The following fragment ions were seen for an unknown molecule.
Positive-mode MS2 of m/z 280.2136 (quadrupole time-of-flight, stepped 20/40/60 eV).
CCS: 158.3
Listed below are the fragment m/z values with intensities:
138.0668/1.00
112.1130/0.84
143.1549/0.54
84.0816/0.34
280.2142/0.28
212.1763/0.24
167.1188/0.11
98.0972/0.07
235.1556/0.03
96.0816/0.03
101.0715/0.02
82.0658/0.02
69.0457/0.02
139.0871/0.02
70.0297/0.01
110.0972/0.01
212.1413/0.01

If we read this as [M+H]+, the neutral should be 280.2136 - 1.0073 = 279.2063 Da.
10 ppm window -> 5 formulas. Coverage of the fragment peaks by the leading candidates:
C14H25N5O +1.5 ppm, 100%
C11H26FN5O2 -2.6 ppm, 55%
C12H30N3O2P -4.4 ppm, 55%
C13H30ClN3O -5.1 ppm, 16%
In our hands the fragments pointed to C14H25N5O: +1.5 ppm, RDBE 5.
So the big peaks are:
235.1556 C12H19N4O+, loss of dimethylamine or ethylamine (C2H7N)
212.1763 C11H22N3O+, loss of C3H4N2
167.1188 C9H15N2O+, loss of C5H11N3
143.1549 C8H19N2+, loss of C6H7N3O
138.0668 C6H8N3O+, loss of C8H18N2
112.1130 C7H14N+, loss of C7H12N4O
98.0972 C6H12N+, loss of C8H14N4O
84.0816 C5H10N+, loss of C9H16N4O
Record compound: 3-{[1-(dimethylamino)cyclobutyl]methyl}-1-[2-(1H-imidazol-1-yl)ethyl]-3-methylurea [C14H25N5O] CN(CC1(N(C)C)CCC1)C(=O)NCCn1ccnc1
